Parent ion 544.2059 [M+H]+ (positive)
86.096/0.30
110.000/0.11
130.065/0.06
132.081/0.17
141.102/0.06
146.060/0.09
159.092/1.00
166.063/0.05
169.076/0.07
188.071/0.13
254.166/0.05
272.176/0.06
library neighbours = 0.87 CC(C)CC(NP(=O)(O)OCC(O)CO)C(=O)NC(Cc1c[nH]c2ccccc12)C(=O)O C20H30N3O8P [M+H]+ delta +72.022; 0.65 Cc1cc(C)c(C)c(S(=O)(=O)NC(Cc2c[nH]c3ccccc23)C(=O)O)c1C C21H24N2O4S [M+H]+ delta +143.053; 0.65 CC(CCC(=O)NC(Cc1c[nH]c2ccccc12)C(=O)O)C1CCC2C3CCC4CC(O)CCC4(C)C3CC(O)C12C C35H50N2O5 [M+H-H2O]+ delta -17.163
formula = C23H34N3O10P
class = Organic acids and derivatives > Carboxylic acids and derivatives > Amino acids, peptides, and analogues
np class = Amino acids and Peptides; Small peptides
smiles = CC(C)CC(NP(=O)(O)OC1OC(C)C(O)C(O)C1O)C(=O)NC(Cc1c[nH]c2ccccc12)C(=O)O
name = phosphoramidon
instrument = Orbitrap ID-X
collision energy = 60% (normalized)
